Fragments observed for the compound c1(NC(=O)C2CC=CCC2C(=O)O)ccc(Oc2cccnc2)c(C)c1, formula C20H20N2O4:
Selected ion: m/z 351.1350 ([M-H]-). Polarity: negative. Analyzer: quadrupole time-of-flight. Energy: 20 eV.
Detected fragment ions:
<p m="107.0511" h="5"/>
<p m="151.0403" h="60"/>
<p m="199.0882" h="25"/>
<p m="307.1460" h="40"/>
<p m="333.1253" h="25"/>
<p m="351.1361" h="100"/>
